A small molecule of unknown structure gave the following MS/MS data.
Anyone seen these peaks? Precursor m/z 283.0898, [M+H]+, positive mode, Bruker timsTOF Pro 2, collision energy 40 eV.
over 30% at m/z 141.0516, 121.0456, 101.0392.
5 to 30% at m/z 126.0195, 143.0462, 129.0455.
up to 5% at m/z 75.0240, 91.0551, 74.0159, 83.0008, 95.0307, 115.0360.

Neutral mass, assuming [M+H]+: 283.0898 - 1.0073 = 282.0825 Da.
Of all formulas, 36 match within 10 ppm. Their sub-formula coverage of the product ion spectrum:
C10H13F3N2O4 -0.8 ppm, 100%
C13H12F2N2O3 +3.3 ppm, 100%
C11H9F3N6 -5.5 ppm, 99%
C7H13F2N6O2P +6.9 ppm, 100%
C10H16F2N2O3S -8.7 ppm, 100%
Both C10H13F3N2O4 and C13H12F2N2O3 rationalize the MS/MS pattern to the same extent, and the correct formula is C13H12F2N2O3 (+3.3 ppm, RDBE 8).
Reading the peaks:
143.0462 C5H7N2O3+, loss of C8H6F2
141.0516 C8H7F2+, loss of C5H6N2O3
126.0195 C5H4NO3+, loss of C8H9F2N
Substructures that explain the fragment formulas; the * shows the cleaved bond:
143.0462 *NC(=O)c1cc(OC)no1
141.0516 *C(C)c1c(F)cccc1F
126.0195 *C(=O)c1cc(OC)no1
The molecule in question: N-[1-(2,6-difluorophenyl)ethyl]-3-methoxy-1,2-oxazole-5-carboxamide (C13H12F2N2O3), SMILES COc1cc(C(=O)NC(C)c2c(F)cccc2F)on1.
